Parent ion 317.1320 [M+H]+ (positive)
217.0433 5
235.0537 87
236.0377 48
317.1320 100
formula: C17H20N2O2S
groups: amide; methoxy; benzene ring; thiazole
smiles: COc1ccccc1-c1nc(C(=O)NC2CCCCC2)cs1
instrument: Orbitrap ID-X
collision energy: NCE 20%
